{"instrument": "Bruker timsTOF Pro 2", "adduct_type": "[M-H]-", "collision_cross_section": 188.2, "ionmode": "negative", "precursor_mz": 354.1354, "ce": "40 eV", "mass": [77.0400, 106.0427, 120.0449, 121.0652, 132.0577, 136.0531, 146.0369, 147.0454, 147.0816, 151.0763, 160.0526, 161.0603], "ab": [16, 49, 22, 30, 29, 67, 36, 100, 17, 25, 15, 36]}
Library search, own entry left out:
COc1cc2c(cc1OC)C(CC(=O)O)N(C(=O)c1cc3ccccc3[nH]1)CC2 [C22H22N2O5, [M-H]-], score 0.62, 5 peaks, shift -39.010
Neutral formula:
C20H21NO5
Molecular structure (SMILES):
COc1cc(CC2CN(C(=O)c3cccc(C(=O)O)c3)C2)cc(OC)c1
Give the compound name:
3-{3-[(3,5-dimethoxyphenyl)methyl]azetidine-1-carbonyl}benzoic acid
